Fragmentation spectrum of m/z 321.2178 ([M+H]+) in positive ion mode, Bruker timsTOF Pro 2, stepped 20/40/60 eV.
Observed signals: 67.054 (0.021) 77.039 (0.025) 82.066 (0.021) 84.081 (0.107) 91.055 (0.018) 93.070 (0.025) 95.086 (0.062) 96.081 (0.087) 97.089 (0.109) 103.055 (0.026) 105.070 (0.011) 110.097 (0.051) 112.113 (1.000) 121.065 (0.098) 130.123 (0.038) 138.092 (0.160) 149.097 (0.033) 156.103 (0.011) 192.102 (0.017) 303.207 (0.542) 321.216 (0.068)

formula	C18H28N2O3
name	N-[2-(2-ethoxyphenyl)ethyl]-2-(2-hydroxypropan-2-yl)pyrrolidine-1-carboxamide
smiles	CCOc1ccccc1CCNC(=O)N1CCCC1C(C)(C)O
